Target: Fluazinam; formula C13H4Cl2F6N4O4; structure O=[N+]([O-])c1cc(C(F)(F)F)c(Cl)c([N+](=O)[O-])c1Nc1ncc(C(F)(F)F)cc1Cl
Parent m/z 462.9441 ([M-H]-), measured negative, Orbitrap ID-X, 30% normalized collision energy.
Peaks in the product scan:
45.9929: 91 (NO2-) | 386.9512: 7 | 397.9755: 36 (C13H3ClF6N3O3-) | 415.9416: 100 (C13H2Cl2F6N3O2-) | 462.9433: 4 (C13H3Cl2F6N4O4-)
